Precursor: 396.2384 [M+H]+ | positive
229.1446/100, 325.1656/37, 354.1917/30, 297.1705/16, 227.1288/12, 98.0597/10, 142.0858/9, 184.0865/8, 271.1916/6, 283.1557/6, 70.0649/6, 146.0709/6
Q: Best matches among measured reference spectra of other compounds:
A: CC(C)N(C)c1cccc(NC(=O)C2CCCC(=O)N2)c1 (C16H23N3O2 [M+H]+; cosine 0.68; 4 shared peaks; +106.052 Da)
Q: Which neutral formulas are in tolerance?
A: C14H33N7O4S (-0.9 ppm), C19H35F2NO3S (+1.4 ppm), C22H29N5O2 (-2.5 ppm), C22H34FNO2S (+4.3 ppm), C17H32F3N5S (-4.9 ppm); 21 CHNOPSFCl formulas within 5 ppm
Q: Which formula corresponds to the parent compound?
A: C22H29N5O2
Q: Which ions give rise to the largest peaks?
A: 354.1917 C19H24N5O2+; 325.1656 C18H21N4O2+; 229.1446 C13H17N4+
Q: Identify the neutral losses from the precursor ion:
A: C3H6 (propene) to 354.1917
Q: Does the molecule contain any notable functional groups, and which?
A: amide, lactam, benzene ring, pyrrolidine, imidazole
Q: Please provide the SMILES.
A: CC(C)n1c(N2CC3CN(C(=O)C4CCC(=O)NC4)CC3C2)nc2ccccc21
Q: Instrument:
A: Orbitrap ID-X
Q: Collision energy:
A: NCE 60
